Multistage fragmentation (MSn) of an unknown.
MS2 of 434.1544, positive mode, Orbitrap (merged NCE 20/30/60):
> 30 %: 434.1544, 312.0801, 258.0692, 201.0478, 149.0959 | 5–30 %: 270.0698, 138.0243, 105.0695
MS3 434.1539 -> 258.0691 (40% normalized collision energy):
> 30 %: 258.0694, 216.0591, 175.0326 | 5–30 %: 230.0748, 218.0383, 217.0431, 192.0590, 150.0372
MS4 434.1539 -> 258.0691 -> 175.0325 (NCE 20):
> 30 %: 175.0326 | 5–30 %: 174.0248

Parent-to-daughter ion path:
C24H24N3O3S+ -(C11H12O2)-> C13H12N3OS+
What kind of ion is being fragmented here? [M+H]+. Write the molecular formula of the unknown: C24H23N3O3S. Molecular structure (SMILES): c1c(C)ccc(C)c1OC(C)C(=O)Nc1ccc(-c2csc3nc(C)cc(=O)n23)cc1.
